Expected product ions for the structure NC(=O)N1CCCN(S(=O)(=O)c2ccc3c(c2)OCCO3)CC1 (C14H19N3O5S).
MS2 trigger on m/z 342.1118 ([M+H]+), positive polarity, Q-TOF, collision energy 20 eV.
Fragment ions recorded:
strong (>30%): 325.086 163.039 299.107 342.112
medium (5-30%): 199.007 327.085 297.055 126.079
weak (<5%): 301.106 135.044
CCS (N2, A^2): 174.7
